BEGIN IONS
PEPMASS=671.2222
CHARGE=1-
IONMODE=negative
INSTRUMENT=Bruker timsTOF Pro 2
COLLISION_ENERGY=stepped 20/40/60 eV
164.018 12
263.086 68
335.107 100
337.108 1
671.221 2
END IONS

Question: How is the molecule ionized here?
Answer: [2M-H]-
Question: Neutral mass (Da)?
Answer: 336.1144
Question: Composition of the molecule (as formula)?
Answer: C16H20N2O4S
Question: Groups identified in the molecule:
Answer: carboxylic acid, amide, lactam, thioether, benzene ring
Question: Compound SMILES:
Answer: CC(C)CN(CCC(=O)O)C(=O)c1ccc2c(c1)NC(=O)CS2
Question: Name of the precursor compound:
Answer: 3-[N-(2-methylpropyl)-1-(3-oxo-3,4-dihydro-2H-1,4-benzothiazin-6-yl)formamido]propanoic acid
